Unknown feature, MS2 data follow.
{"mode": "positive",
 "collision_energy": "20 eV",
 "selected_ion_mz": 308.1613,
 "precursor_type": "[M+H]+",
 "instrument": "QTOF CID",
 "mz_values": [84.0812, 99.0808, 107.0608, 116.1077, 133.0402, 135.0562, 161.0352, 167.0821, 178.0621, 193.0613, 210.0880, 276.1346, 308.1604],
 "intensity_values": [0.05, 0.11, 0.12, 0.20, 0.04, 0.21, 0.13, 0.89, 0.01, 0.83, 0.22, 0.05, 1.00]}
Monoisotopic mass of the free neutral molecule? 307.1532
Precursor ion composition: C15H22N3O4+
Determine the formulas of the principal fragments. 210.0880 C9H12N3O3+, 193.0613 C9H9N2O3+, 167.0821 C8H11N2O2+
Give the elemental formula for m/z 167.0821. C8H11N2O2+
Neutral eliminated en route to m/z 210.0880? C6H10O
MolecularFormula: C15H21N3O4
Count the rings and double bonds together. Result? 7
Predicted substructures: ester; methoxy; urea; pyridine
Identify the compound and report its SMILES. COCC1(NC(=O)Nc2cccc(CC(=O)OC)n2)CCC1
